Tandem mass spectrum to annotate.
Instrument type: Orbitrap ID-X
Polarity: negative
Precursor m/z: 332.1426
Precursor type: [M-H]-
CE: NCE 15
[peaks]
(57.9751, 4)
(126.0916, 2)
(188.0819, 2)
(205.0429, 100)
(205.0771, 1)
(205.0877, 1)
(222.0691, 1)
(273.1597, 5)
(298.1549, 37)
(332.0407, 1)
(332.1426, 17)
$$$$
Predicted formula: C17H23N3O2S
Molecular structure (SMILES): c1c(NC(=O)CC)cccc1NC(=S)NC(=O)C1CCCCC1
